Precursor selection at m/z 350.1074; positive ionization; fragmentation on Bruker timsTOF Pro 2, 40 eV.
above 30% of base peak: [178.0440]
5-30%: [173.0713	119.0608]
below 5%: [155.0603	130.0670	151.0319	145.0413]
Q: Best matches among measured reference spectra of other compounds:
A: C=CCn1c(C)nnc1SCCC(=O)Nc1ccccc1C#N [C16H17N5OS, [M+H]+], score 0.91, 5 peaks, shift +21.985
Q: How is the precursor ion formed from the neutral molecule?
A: [M+H]+
Q: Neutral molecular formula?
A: C18H15N5OS
Q: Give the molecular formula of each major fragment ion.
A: 178.0440 C8H8N3S+, 173.0713 C10H9N2O+, 155.0603 C10H7N2+, 119.0608 C7H7N2+
Q: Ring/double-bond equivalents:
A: 14
Q: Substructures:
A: amide, nitrile, thioether, benzene ring
Q: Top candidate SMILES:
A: N#Cc1ccccc1NC(=O)CCSc1nncn1-c1ccccc1
